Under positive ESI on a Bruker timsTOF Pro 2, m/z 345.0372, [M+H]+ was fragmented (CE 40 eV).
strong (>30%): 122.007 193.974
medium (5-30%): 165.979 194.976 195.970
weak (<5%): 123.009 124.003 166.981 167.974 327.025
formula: C16H12N2O3S2
smiles: COC(=O)c1cccc(NC(=O)c2csc(-c3cccs3)n2)c1
